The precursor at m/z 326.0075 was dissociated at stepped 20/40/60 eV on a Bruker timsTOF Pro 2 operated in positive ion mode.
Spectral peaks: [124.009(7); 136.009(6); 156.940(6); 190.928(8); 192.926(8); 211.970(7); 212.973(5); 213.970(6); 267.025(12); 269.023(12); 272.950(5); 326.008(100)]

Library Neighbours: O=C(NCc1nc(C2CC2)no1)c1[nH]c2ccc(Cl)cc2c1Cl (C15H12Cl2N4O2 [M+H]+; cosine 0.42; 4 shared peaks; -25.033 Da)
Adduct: [M+H]+
Formula: C11H12BrN5S
Groups: pyrimidine, aryl bromide
Smiles: Brc1cnc(Sc2nnc3n2CCCCC3)nc1
